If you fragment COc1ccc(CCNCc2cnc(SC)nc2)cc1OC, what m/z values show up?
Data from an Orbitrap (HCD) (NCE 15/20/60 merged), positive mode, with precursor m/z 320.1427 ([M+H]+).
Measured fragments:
big peaks, 30-100%: m/z 112.0212	139.0324
mid-size peaks, 5-30%: m/z 58.9947	68.0491	99.0133	110.0055	141.0480	165.0911	303.1166	320.1428
small peaks, 0-5%: m/z 86.0055	122.0055	230.1179	291.1166
